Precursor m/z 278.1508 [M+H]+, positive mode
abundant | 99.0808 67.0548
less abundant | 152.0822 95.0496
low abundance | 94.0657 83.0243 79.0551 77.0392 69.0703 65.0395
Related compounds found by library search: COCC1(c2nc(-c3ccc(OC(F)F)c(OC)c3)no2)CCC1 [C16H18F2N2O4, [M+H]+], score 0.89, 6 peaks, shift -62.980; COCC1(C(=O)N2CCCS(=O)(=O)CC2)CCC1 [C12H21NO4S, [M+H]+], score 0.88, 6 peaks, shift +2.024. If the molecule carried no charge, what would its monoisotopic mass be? 277.1426. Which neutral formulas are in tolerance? C14H19N3O3 (+3.2 ppm), C13H24ClNO3 (-3.4 ppm), C9H20ClN7O (+6.3 ppm), C9H17F2N7O (-9.9 ppm); 13 CHNOPSFCl formulas within 10 ppm. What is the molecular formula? C14H19N3O3. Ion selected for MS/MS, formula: C14H20N3O3+. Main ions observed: 99.0808 C6H11O+; 95.0496 C6H7O+; 67.0548 C5H7+. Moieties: methoxy. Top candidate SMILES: CCCc1nc(-c2noc(C3(OC)CCCC3)n2)co1. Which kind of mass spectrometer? Bruker timsTOF Pro 2. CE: 40 eV.
